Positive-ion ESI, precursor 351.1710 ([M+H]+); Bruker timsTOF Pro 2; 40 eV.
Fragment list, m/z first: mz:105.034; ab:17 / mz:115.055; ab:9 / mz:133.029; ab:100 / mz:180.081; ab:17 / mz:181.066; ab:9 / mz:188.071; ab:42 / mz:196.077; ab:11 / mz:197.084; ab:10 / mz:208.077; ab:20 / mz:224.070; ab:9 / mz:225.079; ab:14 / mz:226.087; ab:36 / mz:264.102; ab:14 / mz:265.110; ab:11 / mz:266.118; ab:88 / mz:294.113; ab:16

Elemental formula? C21H22N2O3
Substructure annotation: amide; benzene ring
Proposed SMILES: Cc1ccc2c(c1)N(C(=O)c1cccc(C(=O)NC3CC3)c1)CC(C)O2
